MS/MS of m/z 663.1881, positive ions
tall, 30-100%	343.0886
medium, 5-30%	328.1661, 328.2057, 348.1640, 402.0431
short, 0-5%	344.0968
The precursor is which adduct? [2M+Na]+. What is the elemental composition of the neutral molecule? C16H17FN2O2S. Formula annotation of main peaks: 343.0886 C16H17FN2NaO2S+. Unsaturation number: 9. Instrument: Bruker timsTOF Pro 2. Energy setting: 20 eV. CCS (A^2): 246.2.
